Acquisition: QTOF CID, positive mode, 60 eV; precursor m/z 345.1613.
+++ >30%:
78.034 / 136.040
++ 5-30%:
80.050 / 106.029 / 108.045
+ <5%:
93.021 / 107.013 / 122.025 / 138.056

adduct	[M+H]+
formula	C19H21FN2O3
smiles	COc1ncccc1C(=O)N1CCC(O)(Cc2cccc(F)c2)CC1
